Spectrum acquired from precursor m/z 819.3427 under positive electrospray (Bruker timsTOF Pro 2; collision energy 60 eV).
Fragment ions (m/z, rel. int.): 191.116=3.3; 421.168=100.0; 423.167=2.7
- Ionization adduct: [2M+Na]+
- Formula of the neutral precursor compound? C21H26N4O2S
- Structure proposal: Cc1nc(-c2ccccc2)sc1CNC(=O)N1CCCN(C(=O)C2CC2)CC1
